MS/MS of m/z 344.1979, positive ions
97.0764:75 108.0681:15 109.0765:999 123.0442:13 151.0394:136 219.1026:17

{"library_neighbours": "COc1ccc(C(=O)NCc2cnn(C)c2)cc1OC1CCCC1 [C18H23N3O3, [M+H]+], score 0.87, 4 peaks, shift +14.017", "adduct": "[M+H]+", "candidate_formulas": "C10H27FN7O3P (+2.7 ppm), C19H25N3O3 (+3.0 ppm), C15H29F3NO2P (+5.3 ppm), C12H30FN5OS2 (+8.9 ppm); 39 CHNOPSFCl formulas within 10 ppm", "formula": "C19H25N3O3", "smiles": "N(Cc1cnn(C)c1C)C(=O)c1ccc(OC)c(OC2CCCC2)c1", "instrument": "Bruker timsTOF Pro 2", "collision_energy": "40 eV", "ccs": "198.7"}
